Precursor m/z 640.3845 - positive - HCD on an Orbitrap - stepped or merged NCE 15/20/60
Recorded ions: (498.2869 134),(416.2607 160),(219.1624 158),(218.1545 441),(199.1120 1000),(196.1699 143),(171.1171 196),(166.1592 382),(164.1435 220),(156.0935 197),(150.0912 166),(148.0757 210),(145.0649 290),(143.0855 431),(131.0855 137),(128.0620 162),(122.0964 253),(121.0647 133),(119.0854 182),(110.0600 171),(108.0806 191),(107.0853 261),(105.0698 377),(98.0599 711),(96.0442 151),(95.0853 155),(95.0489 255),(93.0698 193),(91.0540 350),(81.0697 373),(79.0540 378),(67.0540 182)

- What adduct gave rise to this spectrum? [M+H]+
- Which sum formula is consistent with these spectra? C37H53NO8
- State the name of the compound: Moxidectin
- Molecular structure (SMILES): CON=C1CC2(CC3CC(CC=C(C)CC(C)C=CC=C4COC5C(O)C(C)=CC(C(=O)O3)C45O)O2)OC(C(C)=CC(C)C)C1C
